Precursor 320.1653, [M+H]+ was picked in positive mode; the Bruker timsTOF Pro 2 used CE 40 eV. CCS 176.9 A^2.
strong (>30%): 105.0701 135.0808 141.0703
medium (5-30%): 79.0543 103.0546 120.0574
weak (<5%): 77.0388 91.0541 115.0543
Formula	C21H21NO2
Diagnostic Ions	77.0388 = phenyl
Smiles	COc1ccc(CCNC(=O)Cc2ccc3ccccc3c2)cc1
